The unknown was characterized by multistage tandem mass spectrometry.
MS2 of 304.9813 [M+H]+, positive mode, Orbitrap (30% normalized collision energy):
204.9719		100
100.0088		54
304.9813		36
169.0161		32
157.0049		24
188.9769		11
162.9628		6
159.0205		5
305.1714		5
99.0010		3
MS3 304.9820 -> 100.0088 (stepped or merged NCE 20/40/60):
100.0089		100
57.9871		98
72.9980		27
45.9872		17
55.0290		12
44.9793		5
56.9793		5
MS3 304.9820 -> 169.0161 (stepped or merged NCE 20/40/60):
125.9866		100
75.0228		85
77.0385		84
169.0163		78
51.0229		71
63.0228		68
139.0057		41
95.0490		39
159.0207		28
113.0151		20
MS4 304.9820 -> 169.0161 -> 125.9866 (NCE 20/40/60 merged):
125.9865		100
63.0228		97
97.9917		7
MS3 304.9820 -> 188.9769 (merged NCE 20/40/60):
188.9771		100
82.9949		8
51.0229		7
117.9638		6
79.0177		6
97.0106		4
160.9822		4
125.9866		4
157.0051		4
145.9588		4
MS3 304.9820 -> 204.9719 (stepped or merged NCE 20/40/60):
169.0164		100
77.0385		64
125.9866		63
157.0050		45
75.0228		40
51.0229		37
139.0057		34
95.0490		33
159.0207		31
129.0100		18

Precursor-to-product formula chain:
C10H10ClN2O3S2+ -(C7H6ClO3S)-> C3H4N2S+
C10H10ClN2O3S2+ -(C3H4N2OS)-> C7H6ClO2S+
C10H10ClN2O3S2+ -(C3H4N2S)-> C7H6ClO3S+
1. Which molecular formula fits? C10H9ClN2O3S2
2. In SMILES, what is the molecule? COc1cc(S(=O)(=O)Nc2nccs2)ccc1Cl
